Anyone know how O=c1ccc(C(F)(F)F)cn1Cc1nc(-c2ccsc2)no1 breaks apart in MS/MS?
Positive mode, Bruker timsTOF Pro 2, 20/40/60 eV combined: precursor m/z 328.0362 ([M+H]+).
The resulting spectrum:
**HIGH (>30%)** 148.038 176.033 204.027
**MID (5-30%)** 128.031 146.022
**LOW (<5%)** 101.020 126.016
Collision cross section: 167.6
